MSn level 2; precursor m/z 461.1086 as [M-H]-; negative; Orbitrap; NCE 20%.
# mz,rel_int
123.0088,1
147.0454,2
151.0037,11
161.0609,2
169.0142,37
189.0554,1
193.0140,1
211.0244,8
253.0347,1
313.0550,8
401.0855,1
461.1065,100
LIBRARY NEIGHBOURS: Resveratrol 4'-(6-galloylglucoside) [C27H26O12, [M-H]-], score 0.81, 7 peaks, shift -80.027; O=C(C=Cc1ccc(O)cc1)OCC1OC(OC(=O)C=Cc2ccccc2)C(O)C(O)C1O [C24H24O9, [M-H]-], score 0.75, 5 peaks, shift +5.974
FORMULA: C22H22O11
NAME: 1-O-Galloyl-6-O-cinnamoylglucose
SMILES: O=C(C=Cc1ccccc1)OCC1OC(OC(=O)c2cc(O)c(O)c(O)c2)C(O)C(O)C1O
